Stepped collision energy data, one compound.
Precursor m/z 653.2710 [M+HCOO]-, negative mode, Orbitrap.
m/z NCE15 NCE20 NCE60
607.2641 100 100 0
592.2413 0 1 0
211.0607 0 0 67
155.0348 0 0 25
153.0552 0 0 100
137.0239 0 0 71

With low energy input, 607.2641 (C33H39N2O9-) is the prominent product ion; with high energy input, 153.0552 (C8H9O3-) is.
- Assign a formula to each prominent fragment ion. 607.2641 C33H39N2O9-; 211.0607 C10H11O5-; 155.0348 C7H7O4-; 153.0552 C8H9O3-
- Composition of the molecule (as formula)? C33H40N2O9
- Deduced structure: c1c(OC)ccc2c3c([nH]c12)C1CC2C(CC(OC(=O)c4cc(OC)c(OC)c(OC)c4)C(OC)C2C(=O)OC)CN1CC3
- Name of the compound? reserpine
